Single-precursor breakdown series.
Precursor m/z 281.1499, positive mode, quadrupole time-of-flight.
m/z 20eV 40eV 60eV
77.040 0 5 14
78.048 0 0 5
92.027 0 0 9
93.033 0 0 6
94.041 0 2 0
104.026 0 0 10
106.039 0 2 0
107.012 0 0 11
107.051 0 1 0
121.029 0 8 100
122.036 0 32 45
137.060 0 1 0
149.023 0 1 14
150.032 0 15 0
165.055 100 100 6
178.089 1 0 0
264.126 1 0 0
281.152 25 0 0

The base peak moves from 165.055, C9H9O3+, at the lowest energy to 121.029, C7H5O2+, at the highest.
adduct	[M+H]+
fragments	165.055 C9H9O3+; 149.023 C8H5O3+; 122.036 C7H6O2+; 121.029 C7H5O2+; 107.012 C6H3O2+; 77.040 C6H5+
formula	C14H20N2O4
smiles	COc1cccc(C(=O)N2CCOC(CN)C2)c1OC
